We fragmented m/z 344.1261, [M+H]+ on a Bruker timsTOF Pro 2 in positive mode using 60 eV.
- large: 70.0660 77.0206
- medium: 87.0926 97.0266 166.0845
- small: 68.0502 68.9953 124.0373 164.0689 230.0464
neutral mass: 343.1177
precursor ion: C12H21F3N3O3S+
formula: C12H20F3N3O3S
smiles: O=C(C1CCCN1S(=O)(=O)CCC(F)(F)F)N1CCNCC1
name: 1-[1-(3,3,3-trifluoropropanesulfonyl)pyrrolidine-2-carbonyl]piperazine
